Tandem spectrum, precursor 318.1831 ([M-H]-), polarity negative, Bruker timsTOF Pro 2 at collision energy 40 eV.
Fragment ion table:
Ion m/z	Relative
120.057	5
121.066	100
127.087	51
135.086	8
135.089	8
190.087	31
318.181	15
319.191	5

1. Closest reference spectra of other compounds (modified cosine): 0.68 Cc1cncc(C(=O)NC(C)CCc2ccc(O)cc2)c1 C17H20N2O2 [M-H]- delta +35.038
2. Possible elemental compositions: C17H25N3O3 (+2.5 ppm), C12H26ClN7O (+5.1 ppm), C12H25F4N3O2 (+6.5 ppm), C14H29N3O3S (-8.1 ppm), C12H23F2N7O (-8.9 ppm); 16 CHNOPSFCl formulas within 10 ppm
3. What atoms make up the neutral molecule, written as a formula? C17H25N3O3
4. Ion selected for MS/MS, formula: C17H24N3O3-
5. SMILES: c1(O)c(C)cc(CCNC(=O)N2CC(=O)N(C)C(C)C2)cc1C
